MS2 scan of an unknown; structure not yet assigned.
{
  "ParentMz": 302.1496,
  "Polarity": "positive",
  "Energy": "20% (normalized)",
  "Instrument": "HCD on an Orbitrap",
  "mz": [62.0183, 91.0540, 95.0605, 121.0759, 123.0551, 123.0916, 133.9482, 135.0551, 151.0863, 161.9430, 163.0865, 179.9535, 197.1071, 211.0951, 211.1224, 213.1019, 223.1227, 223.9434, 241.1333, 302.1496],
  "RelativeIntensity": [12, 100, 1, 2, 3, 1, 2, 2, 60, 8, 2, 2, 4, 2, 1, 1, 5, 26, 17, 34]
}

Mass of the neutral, [M+H]+ basis: 302.1496 - 1.0073 = 301.1423 Da
How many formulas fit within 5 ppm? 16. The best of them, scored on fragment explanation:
C16H19N3O3 -1.1 ppm, 81%
C11H20ClN7O +1.8 ppm, 69%
C10H20N7O2P +2.4 ppm, 70%
C9H19N9OS -3.3 ppm, 74%
C9H16FN9O2 +4.1 ppm, 71%
Best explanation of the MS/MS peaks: C16H19N3O3 (-1.1 ppm, RDBE 9).
Going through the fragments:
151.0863 C8H11N2O+, loss of C8H9NO2
123.0551 C6H7N2O+, loss of C10H13NO2
91.0540 C7H7+, loss of C9H13N3O3; benzyl/tropylium
The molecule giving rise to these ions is Cn1cc(C2CCOC2C(=O)NOCc2ccccc2)cn1 (C16H19N3O3).
